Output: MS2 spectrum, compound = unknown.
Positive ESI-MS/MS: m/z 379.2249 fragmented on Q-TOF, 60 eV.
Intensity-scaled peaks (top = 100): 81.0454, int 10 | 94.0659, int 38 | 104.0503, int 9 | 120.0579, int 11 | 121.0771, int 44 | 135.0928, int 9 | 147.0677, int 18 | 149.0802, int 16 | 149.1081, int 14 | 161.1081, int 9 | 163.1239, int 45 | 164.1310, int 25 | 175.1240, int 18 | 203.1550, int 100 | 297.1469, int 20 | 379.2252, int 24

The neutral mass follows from [M+H]+ as 379.2249 - 1.0073 = 378.2176 Da.
45 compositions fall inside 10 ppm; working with C21H26N6O (+2.2 ppm; RDBE 12).
How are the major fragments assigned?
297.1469 C15H17N6O+, loss of C6H10
203.1550 C13H19N2+, loss of C8H8N4O
175.1240 C11H15N2+, loss of C10H12N4O
164.1310 C10H16N2+, loss of C11H11N4O
163.1239 C10H15N2+, loss of C11H12N4O
149.1081 C9H13N2+, loss of C12H14N4O
147.0677 C7H7N4+, loss of C14H20N2O
121.0771 C7H9N2+, loss of C14H18N4O
120.0579 C6H6N3+, loss of C15H21N3O
Q: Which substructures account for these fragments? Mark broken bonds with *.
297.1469 *c1ncc2n1CCC(C(=O)Nc1cnc3[nH]nc(C)c3c1)C2
203.1550 *C1CCn2c(cnc2C2CCCCC2)C1
149.1081 *c1cnc(C2CCCCC2)n1*
147.0677 *Nc1cnc2[nH]nc(C)c2c1
So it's Cc1n[nH]c2ncc(NC(=O)C3CCn4c(cnc4C4CCCCC4)C3)cc12, which fits C21H26N6O.
